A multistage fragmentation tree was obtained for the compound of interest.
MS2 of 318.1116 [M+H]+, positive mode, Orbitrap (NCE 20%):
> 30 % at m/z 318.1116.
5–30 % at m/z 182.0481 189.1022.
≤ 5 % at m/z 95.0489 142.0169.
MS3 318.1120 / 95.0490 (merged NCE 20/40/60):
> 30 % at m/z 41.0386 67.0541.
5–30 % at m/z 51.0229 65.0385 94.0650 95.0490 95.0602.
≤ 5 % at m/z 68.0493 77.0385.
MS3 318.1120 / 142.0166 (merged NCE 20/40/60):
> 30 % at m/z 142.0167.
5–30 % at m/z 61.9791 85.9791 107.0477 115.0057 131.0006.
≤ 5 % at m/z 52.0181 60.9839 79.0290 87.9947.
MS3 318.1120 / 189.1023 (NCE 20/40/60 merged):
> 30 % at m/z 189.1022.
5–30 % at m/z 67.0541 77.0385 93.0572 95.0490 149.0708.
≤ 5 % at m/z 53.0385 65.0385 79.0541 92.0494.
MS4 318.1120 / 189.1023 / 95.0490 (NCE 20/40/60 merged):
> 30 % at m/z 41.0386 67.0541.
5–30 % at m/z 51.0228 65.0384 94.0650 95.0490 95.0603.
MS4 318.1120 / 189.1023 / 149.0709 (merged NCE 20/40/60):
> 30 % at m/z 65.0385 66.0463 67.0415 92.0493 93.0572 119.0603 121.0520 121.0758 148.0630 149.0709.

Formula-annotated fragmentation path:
C15H17ClN5O+, minus C10H12N2O gives C5H5ClN3+
C15H17ClN5O+, minus C4H4ClN3 gives C11H13N2O+, minus C3H4 gives C8H9N2O+
1. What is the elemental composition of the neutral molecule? C15H16ClN5O
2. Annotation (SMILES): O=c1ccc(C2CC2)nn1CC1CN(c2ncc(Cl)cn2)C1
